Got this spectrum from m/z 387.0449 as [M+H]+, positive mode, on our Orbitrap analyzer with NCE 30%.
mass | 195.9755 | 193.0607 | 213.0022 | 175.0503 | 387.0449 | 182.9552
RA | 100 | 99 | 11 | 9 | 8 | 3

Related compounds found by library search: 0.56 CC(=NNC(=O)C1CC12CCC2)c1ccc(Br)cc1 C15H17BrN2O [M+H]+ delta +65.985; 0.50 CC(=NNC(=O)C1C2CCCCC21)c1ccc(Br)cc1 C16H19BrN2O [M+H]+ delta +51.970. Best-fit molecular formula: C17H15BrN4O2. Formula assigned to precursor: C17H16BrN4O2+. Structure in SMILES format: CC(=NNC(=O)c1cc(-c2ccc(C)o2)[nH]n1)c1ccc(Br)cc1.
